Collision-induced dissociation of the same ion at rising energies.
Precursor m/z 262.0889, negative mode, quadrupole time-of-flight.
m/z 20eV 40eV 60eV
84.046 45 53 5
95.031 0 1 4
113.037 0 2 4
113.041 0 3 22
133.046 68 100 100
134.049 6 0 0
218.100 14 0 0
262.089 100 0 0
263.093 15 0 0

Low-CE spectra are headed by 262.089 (C14H13FNO3-); high-CE spectra are headed by 133.046 (C9H6F-).
Adduct: [M-H]-
Fragments: 218.100 C13H13FNO-, 133.046 C9H6F-, 84.046 C4H6NO-
Formula: C14H14FNO3
Name: 2-[(5-fluoro-2,3-dihydro-1H-inden-1-yl)carbamoyl]cyclopropane-1-carboxylic acid
Smiles: O=C(O)C1CC1C(=O)NC1CCc2cc(F)ccc21
